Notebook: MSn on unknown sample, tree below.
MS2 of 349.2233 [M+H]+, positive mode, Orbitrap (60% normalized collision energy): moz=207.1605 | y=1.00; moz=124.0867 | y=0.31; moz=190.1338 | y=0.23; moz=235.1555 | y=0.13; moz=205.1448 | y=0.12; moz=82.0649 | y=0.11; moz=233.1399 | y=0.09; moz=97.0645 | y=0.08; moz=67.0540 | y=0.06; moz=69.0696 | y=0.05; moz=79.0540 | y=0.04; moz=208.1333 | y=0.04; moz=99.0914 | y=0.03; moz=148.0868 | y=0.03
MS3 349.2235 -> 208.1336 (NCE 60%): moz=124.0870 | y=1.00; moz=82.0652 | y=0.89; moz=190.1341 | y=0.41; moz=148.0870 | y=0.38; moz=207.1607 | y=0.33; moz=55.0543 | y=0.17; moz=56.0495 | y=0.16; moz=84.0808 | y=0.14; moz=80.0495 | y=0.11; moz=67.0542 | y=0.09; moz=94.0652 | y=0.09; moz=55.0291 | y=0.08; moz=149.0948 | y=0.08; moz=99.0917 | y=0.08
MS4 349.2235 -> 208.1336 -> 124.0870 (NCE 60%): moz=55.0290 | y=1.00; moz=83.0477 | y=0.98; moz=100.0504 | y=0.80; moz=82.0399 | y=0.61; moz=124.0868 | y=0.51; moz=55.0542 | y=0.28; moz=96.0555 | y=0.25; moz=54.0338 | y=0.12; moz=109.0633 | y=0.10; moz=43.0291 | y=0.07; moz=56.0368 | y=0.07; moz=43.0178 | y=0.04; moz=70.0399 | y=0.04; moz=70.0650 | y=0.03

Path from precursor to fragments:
C18H29N4O3+ -(C6H11N3O)-> C12H18NO2+
Q: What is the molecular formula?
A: C18H28N4O3
Q: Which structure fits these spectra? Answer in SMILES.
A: O=C(C(O)C1CCOCC1)N1CCC(c2nnc3n2CCCC3)CC1
